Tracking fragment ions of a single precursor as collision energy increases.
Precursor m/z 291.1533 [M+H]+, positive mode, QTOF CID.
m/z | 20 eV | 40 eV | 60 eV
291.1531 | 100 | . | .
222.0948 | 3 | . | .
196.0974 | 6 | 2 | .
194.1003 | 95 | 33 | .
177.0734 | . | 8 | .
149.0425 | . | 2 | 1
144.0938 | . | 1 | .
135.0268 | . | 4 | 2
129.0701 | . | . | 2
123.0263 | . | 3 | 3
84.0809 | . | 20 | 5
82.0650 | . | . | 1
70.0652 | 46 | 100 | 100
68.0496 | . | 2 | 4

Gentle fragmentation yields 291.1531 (C16H23N2OS+) as the main ion, while stronger fragmentation makes 70.0652 (C4H8N+) the main ion.
Formula	C16H22N2OS
Smiles	N1(C(=O)C2CCCN2)CCC(CSc2ccccc2)C1
Name	3-[(phenylsulfanyl)methyl]-1-(pyrrolidine-2-carbonyl)pyrrolidine
